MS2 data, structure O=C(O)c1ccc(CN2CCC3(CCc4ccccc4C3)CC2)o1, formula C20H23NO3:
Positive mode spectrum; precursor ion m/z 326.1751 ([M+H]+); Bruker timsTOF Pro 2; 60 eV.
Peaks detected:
m/z 69.0344 : 5 <C4H5O+>; 79.0186 : 87 <C5H3O+>; 81.0345 : 5 <C5H5O+>; 97.0292 : 61 <C5H5O2+>; 125.0241 : 100 <C6H5O3+>; 128.0626 : 2 <C10H8+>; 129.0710 : 8 <C10H9+>; 202.1597 : 5 <C14H20N+>.
Ion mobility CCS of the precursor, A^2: 184.0
